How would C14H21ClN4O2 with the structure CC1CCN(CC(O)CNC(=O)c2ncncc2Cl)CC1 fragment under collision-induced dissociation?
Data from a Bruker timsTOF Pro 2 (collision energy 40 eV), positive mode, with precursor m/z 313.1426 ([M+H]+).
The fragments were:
abundant [above 30% of base peak]:
138.1283; 112.1124; 140.9857; 170.0123
less abundant [5-30%]:
199.1449; 112.9905; 96.0810; 158.0122
